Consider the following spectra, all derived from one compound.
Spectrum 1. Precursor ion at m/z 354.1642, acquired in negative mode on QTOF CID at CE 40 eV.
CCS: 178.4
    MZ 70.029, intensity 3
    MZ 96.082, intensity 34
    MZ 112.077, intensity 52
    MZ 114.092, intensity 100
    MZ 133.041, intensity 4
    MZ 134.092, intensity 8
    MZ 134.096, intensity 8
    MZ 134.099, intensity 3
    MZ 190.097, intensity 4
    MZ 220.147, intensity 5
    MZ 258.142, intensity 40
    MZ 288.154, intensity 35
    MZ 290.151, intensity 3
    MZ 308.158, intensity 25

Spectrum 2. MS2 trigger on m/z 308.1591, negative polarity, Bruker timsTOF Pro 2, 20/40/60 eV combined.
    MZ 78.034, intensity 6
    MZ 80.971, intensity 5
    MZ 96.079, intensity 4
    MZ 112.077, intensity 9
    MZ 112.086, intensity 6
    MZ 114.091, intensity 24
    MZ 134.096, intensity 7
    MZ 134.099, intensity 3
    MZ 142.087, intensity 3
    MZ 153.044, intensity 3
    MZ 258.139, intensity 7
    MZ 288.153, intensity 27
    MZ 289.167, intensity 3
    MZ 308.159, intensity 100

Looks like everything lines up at 309.1660 from 354.1642 as [M+HCOO]-, 309.1664 from 308.1591 as [M-H]- neutral.
formula: C13H22F3N3O2
fragments: from the [M-H]- precursor, 288.153 C13H20F2N3O2-, 142.087 C7H12NO2-, 114.091 C6H12NO-, 112.077 C6H10NO-, 78.034 C5H4N-
name: 2-(hydroxymethyl)-3-methyl-N-[1-(2,2,2-trifluoroethyl)pyrrolidin-3-yl]pyrrolidine-1-carboxamide
smiles: CC1CCN(C(=O)NC2CCN(CC(F)(F)F)C2)C1CO
